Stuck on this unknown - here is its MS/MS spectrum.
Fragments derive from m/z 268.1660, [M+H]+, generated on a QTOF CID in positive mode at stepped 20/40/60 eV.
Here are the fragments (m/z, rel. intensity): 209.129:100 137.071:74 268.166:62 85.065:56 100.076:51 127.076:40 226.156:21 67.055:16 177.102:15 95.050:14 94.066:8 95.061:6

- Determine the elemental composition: C13H21N3O3
- Exam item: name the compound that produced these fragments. N-(2-{5-[1-(2-methoxyethyl)cyclopropyl]-1,2,4-oxadiazol-3-yl}propan-2-yl)acetamide
- SMILES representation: COCCC1(c2nc(C(C)(C)NC(C)=O)no2)CC1
